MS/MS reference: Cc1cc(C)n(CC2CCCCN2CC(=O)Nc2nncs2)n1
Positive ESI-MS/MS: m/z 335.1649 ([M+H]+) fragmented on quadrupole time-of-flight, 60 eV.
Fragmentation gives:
110.0973 1.00
82.0654 0.57
114.0126 0.19
81.0702 0.14
138.0925 0.10
79.0544 0.09
98.0973 0.09
95.0735 0.07
Ion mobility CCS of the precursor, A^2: 177.9
